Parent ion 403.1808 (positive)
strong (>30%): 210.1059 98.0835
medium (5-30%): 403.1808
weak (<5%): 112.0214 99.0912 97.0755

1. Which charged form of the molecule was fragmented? [M+H]+
2. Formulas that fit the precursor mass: C20H26N4O3S (+2.4 ppm), C15H33Cl2N4O2P (+4.2 ppm), C19H29Cl2FN4 (-4.5 ppm); 64 CHNOPSFCl formulas within 5 ppm
3. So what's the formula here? C20H26N4O3S
4. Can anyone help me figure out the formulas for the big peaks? 210.1059 C10H16N3S+, 98.0835 C5H10N2+, 97.0755 C5H9N2+
5. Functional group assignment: ester, amide, tertiary amine, benzene ring, piperazine, thiazole
6. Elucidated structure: CCOC(=O)c1ccccc1NC(=O)CN1CCN(Cc2csc(C)n2)CC1
7. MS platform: Orbitrap ID-X
8. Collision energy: 30% (normalized)
